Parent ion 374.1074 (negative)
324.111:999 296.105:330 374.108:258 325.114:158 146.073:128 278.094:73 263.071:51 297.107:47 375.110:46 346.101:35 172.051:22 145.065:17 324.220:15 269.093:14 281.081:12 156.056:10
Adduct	[M-H]-
Formula	C17H15F2N5O3
Fragments	324.111 C16H14N5O3-
Smiles	COc1ccc(C(=O)Nc2cc(-n3cnnn3)ccc2C)c(OC(F)F)c1
Instrument	Bruker timsTOF Pro 2
Collision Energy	20 eV
Ccs	186.6
